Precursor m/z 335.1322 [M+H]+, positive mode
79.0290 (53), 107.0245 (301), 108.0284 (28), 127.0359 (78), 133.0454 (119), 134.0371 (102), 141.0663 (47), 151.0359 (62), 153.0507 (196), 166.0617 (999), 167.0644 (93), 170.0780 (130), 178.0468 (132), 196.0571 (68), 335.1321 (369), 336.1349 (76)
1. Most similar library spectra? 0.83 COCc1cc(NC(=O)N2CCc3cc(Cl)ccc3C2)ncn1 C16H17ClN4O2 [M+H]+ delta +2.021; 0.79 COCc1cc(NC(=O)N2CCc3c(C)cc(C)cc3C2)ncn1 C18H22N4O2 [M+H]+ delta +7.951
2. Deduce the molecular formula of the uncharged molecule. C16H16F2N4O2
3. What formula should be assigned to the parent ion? C16H17F2N4O2+
4. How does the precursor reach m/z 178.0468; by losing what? C6H11N3O2
5. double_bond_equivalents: 10
6. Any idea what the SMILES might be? COCc1cc(NC(=O)N2CCc3c(F)cc(F)cc3C2)ncn1
7. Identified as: 5,7-difluoro-N-[6-(methoxymethyl)pyrimidin-4-yl]-1,2,3,4-tetrahydroisoquinoline-2-carboxamide
8. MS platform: Bruker timsTOF Pro 2
9. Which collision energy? stepped 20/40/60 eV
10. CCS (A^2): 181.3
